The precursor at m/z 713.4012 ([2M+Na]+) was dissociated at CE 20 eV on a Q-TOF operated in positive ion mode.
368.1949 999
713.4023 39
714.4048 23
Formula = C19H27N3O3
Fragments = 368.1949 C19H27N3NaO3+
